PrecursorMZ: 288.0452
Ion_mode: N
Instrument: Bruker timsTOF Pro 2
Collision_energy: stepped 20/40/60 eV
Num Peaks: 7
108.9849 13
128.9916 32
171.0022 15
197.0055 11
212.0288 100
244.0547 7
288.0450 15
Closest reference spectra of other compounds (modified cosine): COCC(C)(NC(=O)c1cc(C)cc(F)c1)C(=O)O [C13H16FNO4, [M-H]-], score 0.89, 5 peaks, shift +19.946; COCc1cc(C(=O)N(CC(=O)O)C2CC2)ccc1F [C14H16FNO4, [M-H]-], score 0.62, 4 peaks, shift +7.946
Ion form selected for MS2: [M-H]-
Monoisotopic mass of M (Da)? 289.0517
Q: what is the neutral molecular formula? C12H13ClFNO4
Can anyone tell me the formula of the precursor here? C12H12ClFNO4-
In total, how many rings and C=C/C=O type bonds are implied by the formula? 6
Which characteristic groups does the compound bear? carboxylic acid; amide; methoxy; benzene ring; aryl fluoride; aryl chloride
Best-matching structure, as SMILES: c1cc(C(=O)NC(C)(COC)C(=O)O)cc(F)c1Cl
Compound: 2-[(4-chloro-3-fluorophenyl)formamido]-3-methoxy-2-methylpropanoic acid
